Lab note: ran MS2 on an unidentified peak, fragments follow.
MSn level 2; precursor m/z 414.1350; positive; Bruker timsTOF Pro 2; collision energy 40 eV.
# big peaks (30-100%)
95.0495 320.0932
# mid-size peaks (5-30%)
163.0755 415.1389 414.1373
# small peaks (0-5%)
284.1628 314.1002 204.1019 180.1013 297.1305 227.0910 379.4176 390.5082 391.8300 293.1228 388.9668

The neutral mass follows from [M+Na]+ as 414.1350 - 22.9892 = 391.1458 Da.
Of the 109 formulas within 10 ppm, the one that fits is C20H25NO5S (+1.1 ppm, RDBE 9).
Identify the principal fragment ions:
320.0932 C14H19NNaO4S+, loss of C6H6O
204.1019 C12H14NO2+, loss of C8H11NaO3S
180.1013 C10H14NO2+, loss of C10H11NaO3S
163.0755 C10H11O2+, loss of C10H14NNaO3S
95.0495 C6H7O+, loss of C14H18NNaO4S
Spectrum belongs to N-(1,1-dioxo-1lambda6-thiolan-3-yl)-N-[(5-methylfuran-2-yl)methyl]-4-propoxybenzamide (C20H25NO5S); structure given as CCCOc1ccc(C(=O)N(Cc2ccc(C)o2)C2CCS(=O)(=O)C2)cc1.
